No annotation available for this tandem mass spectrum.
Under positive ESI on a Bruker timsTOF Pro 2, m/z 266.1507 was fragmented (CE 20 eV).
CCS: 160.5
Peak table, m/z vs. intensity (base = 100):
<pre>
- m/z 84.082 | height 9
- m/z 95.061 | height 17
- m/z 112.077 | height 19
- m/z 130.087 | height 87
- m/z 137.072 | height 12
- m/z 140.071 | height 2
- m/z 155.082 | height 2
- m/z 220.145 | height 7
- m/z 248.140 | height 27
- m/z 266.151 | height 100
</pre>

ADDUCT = [M+H]+
FORMULA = C13H19N3O3
SMILES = Cn1cc(CCC(=O)N2CCCC(C(=O)O)C2)cn1
NAME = 1-[3-(1-methyl-1H-pyrazol-4-yl)propanoyl]piperidine-3-carboxylic acid
